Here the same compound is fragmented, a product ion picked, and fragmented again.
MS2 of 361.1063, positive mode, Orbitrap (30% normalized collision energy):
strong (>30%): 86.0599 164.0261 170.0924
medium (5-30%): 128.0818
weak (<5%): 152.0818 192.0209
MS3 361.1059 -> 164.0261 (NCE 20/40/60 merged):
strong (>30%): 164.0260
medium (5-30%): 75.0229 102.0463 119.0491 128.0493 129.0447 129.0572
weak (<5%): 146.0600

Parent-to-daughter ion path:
C17H18ClN4O3+ -(C8H11N3O3)-> C9H7ClN+
{"adduct": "[M+H]+", "formula": "C17H17ClN4O3", "smiles": "Cc1nc(C2CN(C(=O)Cc3c[nH]c4ccc(Cl)cc34)CCO2)no1"}
